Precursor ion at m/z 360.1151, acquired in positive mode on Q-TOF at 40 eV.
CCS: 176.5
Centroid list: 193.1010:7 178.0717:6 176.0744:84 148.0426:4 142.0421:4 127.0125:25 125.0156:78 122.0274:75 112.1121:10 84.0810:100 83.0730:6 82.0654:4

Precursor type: [M+H]+
Monoisotopic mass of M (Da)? 359.1070
Any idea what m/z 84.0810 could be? C5H10N+
Hallmark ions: 125.0156 = chlorobenzyl, 84.0810 = tetrahydropyridinium (piperidine type)
Molecular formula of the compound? C15H22ClN3O3S
Substructures: sulfonamide, urea, benzene ring, piperidine, aryl chloride
2D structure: CCS(=O)(=O)N1CCC(NC(=O)NCc2ccccc2Cl)CC1
